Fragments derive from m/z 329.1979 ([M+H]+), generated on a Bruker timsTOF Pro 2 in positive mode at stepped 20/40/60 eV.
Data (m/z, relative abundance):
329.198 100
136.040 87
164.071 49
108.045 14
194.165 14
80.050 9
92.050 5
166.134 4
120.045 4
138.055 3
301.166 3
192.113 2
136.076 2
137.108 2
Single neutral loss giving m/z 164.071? C9H15N3. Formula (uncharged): C18H24N4O2. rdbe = 9. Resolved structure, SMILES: n1(C)ccnc1C1CCCN(C(=O)c2ccc(C)nc2OCC)C1. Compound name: 2-ethoxy-6-methyl-3-[3-(1-methyl-1H-imidazol-2-yl)piperidine-1-carbonyl]pyridine.
